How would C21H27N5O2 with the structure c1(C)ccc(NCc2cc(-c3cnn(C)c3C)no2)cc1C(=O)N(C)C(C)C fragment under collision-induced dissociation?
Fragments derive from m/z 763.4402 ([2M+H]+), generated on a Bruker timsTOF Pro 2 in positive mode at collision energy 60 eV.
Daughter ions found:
strong (>30%): 309.1354 [C17H17N4O2+]
medium (5-30%): 219.1498 [C13H19N2O+] 164.0823 [C8H10N3O+] 144.0813 [C10H10N+] 281.1407 [C16H17N4O+]
weak (<5%): 382.2244 [C21H28N5O2+] 176.0824 [C9H10N3O+] 253.1456 [C15H17N4+] 240.1370
CCS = 272.9
